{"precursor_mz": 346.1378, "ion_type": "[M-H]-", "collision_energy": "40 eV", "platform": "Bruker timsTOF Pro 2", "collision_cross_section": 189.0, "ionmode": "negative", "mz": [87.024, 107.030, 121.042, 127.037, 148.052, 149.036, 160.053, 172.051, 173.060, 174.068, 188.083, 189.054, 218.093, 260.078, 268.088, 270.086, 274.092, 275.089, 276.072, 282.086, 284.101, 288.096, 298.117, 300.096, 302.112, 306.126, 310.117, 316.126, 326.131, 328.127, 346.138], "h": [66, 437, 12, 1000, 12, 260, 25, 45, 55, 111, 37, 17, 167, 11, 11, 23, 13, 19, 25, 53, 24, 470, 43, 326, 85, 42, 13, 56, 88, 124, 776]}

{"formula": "C18H19F2N3O2", "smiles": "Cc1nc(N2CCOCC2)ccc1NC(=O)c1cccc(C(F)F)c1"}
